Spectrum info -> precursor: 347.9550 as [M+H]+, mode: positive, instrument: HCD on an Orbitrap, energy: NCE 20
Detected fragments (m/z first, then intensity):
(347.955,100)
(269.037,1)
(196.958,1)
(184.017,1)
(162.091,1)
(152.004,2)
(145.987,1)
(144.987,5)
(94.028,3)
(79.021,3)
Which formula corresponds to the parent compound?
C12H6BrN5OS
Q: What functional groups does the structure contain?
pyridine, furan, aryl bromide
SMILES:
Brc1cncc(-c2nn3c(-c4ccco4)nnc3s2)c1
